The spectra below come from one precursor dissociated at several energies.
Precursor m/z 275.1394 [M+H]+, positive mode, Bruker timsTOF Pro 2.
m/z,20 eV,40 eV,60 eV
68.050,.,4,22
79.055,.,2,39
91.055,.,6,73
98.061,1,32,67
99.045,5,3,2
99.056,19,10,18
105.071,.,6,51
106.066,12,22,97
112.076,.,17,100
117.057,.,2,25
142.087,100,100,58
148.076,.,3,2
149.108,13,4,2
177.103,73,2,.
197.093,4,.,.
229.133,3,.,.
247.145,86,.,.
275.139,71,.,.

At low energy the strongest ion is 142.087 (C7H12NO2+), but at high energy 112.076 (C6H10NO+) outgrows it.
FRAGMENTS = 247.145 C14H19N2O2+, 177.103 C10H13N2O+, 149.108 C9H13N2+, 142.087 C7H12NO2+, 117.057 C8H7N+, 112.076 C6H10NO+, 106.066 C7H8N+, 99.056 C4H7N2O+
FORMULA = C15H18N2O3
SMILES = c1(C2C(=O)NCCN2C(=O)C2CCOC2)ccccc1
